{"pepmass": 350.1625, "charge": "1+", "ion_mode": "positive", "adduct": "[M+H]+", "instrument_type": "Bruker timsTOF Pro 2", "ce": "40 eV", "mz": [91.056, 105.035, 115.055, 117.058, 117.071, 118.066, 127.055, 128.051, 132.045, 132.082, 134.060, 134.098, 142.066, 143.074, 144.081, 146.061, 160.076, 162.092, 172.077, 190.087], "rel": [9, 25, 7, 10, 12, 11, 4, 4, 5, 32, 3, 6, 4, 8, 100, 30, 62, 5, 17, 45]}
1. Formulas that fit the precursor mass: C14H22F3N5S (+1.2 ppm), C19H19N5O2 (+3.9 ppm), C11H23N7O4S (+5.7 ppm), C16H23N5O2S (-5.8 ppm), C11H26F2N3O5P (-7.4 ppm); 51 CHNOPSFCl formulas within 10 ppm
2. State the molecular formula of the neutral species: C19H19N5O2
3. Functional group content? amide, aniline nitrogen, benzene ring, morpholine
4. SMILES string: O=C(Nc1ccc(-c2nnc[nH]2)cc1)c1ccccc1N1CCOCC1
